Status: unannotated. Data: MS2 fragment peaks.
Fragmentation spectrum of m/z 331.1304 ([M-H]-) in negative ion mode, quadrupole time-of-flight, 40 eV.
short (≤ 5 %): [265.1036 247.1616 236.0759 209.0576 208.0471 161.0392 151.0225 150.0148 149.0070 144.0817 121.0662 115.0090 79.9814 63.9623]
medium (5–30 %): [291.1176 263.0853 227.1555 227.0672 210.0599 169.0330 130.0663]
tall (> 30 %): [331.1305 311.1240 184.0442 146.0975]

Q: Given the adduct [M-H]-, what is the neutral mass? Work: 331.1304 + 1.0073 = 332.1377 Da.
59 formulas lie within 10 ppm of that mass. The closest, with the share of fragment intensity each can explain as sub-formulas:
C13H16F4N6 +1.3 ppm, 81%
C15H22F2N2O2S +2.0 ppm, 100%
C18H21FN2OS +5.5 ppm, 86%
C15H17FN6O2 -6.1 ppm, 91%
Evidence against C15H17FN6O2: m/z 63.9623 is matched only by O2S- from C15H22F2N2O2S.
Fragments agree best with C15H22F2N2O2S, which has 5 rings plus double bonds and a +2.0 ppm error.
Major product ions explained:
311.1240 C15H20FN2O2S-, loss of hydrogen fluoride (FH)
291.1176 C15H19N2O2S-, loss of F2H2
263.0853 C13H15N2O2S-, loss of C2H6F2
227.0672 C7H13F2N2O2S-, loss of C8H8
210.0599 C10H12NO2S-, loss of C5H9F2N
184.0442 C8H10NO2S-, loss of C7H11F2N
169.0330 C8H9O2S-, loss of C7H12F2N2
Here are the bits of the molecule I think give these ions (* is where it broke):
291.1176 *C(*)CN1CCC(NS(=O)(=O)c2ccccc2CC)CC1
263.0853 *Cc1ccccc1S(=O)(=O)NC1CCN(C*)CC1
227.0672 *S(=O)(=O)NC1CCN(CC(F)F)CC1
184.0442 *NS(=O)(=O)c1ccccc1CC
The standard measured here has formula C15H22F2N2O2S and structure CCc1ccccc1S(=O)(=O)NC1CCN(CC(F)F)CC1.
